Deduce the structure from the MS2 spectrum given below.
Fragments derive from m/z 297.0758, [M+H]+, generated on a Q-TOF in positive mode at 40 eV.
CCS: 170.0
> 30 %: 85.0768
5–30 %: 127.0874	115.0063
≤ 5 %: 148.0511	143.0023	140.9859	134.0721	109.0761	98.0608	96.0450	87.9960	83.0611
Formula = C12H13ClN4O3
Name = 1-{3-amino-3-[3-(5-chlorofuran-2-yl)-1,2,4-oxadiazol-5-yl]pyrrolidin-1-yl}ethan-1-one
Smiles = CC(=O)N1CCC(N)(c2nc(-c3ccc(Cl)o3)no2)C1
